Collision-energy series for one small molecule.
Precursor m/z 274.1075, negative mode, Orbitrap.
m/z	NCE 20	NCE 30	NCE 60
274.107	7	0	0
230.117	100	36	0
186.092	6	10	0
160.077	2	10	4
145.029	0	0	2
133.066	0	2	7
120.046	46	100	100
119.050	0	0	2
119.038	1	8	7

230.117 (C14H16NO2-) rules the low-energy spectrum, and 120.046 (C7H6NO-) rules the high-energy one.
{"adduct": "[M-H]-", "fragments": "230.117 C14H16NO2-; 120.046 C7H6NO-", "formula": "C15H17NO4", "name": "Obscurolide A2", "smiles": "CC(O)C=CC1OC(=O)CC1Nc1ccc(C=O)cc1"}
